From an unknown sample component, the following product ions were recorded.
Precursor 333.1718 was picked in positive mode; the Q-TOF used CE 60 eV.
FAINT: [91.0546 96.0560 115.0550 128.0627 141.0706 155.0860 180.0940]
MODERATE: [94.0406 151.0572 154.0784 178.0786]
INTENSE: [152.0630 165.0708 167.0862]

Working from [M+H]+: M = 333.1718 - 1.0073 = 332.1645 Da.
Of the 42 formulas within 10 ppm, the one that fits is C20H20N4O (+2.4 ppm, RDBE 13).
Here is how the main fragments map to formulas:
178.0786 C14H10+, loss of C6H11N4O
167.0862 C13H11+, loss of C7H10N4O
165.0708 C13H9+, loss of C7H12N4O
155.0860 C12H11+, loss of C8H10N4O
154.0784 C12H10+, loss of C8H11N4O
152.0630 C12H8+, loss of C8H13N4O
94.0406 C4H4N3+, loss of C16H17NO
Putative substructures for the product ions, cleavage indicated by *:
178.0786 *C(*)Cc1ccc(-c2ccccc2)cc1
167.0862 *Cc1ccc(-c2ccccc2)cc1
165.0708 *Cc1ccc(-c2ccccc2)cc1
155.0860 *c1ccc(-c2ccccc2)cc1
Assigned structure C(=O)(NC(C)Cc1ccc(-c2ccccc2)cc1)c1nccnc1N; molecular formula C20H20N4O.
